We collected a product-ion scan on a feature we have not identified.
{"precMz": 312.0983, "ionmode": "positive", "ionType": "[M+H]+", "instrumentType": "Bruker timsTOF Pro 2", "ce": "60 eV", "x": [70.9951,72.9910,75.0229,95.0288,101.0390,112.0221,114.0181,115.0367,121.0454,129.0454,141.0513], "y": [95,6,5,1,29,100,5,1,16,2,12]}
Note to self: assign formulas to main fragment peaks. 141.0513 C8H7F2+; 112.0221 C5H6NS+; 101.0390 C8H5+; 75.0229 C6H3+. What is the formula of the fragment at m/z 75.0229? C6H3+. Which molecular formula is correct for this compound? C14H15F2N3OS. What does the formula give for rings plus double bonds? 8. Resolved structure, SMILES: Cc1nc(CNC(=O)NCCc2c(F)cccc2F)cs1.
